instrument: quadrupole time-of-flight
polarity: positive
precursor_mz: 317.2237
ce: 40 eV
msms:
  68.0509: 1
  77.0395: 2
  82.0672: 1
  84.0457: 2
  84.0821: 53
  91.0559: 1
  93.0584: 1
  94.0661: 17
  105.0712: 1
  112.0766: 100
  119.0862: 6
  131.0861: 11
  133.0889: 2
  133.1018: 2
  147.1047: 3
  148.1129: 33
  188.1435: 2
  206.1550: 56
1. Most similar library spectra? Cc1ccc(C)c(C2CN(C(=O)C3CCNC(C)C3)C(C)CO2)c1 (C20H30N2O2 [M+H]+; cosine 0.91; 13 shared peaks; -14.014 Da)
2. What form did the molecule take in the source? [M+H]+
3. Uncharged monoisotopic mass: 316.2151
4. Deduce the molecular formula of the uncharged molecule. C19H28N2O2
5. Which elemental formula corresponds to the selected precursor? C19H29N2O2+
6. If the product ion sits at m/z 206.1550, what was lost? C6H9NO
7. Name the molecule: 2-(2,5-dimethylphenyl)-5-methyl-4-(piperidine-4-carbonyl)morpholine
8. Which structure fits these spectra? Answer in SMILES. Cc1ccc(C)c(C2CN(C(=O)C3CCNCC3)C(C)CO2)c1
